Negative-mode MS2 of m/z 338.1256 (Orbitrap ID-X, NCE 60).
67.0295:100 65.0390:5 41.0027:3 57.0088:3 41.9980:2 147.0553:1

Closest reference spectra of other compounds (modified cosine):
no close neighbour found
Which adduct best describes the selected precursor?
[M-H]-
Possible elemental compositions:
C13H22FNO8 (-0.2 ppm), C17H17N5O3 (-0.8 ppm), C10H23ClN7O2P (-3.1 ppm), C12H26ClN5S2 (+3.1 ppm), C14H23F2NO4S (+3.8 ppm); 23 CHNOPSFCl formulas within 5 ppm
Neutral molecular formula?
C17H17N5O3
Formula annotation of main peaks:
67.0295 C3H3N2-; 65.0390 C5H5-
How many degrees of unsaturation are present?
12
Putative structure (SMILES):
Cc1ccc(NC(=O)NNC(=O)c2ccc(Cn3cccn3)o2)cc1
Best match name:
N-(4-methylphenyl)-2-[5-(1H-pyrazol-1-ylmethyl)-2-furoyl]hydrazinecarboxamide
